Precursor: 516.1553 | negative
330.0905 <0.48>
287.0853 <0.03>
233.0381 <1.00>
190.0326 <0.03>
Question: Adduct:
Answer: [M-H]-
Question: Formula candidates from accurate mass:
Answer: C23H27N5O7S (-1.0 ppm), C15H30F2N9O3PS2 (+1.4 ppm), C16H33F2NO13S (-2.9 ppm), C32H21F2N3O2 (+4.6 ppm); 212 CHNOPSFCl formulas within 5 ppm
Question: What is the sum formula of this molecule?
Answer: C23H27N5O7S
Question: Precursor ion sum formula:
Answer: C23H26N5O7S-
Question: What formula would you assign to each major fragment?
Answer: 330.0905 C16H16N3O3S-, 287.0853 C15H15N2O2S-, 233.0381 C11H9N2O2S-
Question: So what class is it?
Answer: Amino acids, peptides, and analogues
Question: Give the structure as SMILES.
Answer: CCN1CCN(C(=O)NC(C(=O)NC2C(=O)N3C2SC(C)(C)C3C(=O)O)c2ccccc2)C(=O)C1=O
Question: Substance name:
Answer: piperacillin
Question: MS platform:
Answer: Orbitrap ID-X
Question: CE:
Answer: 20% (normalized)
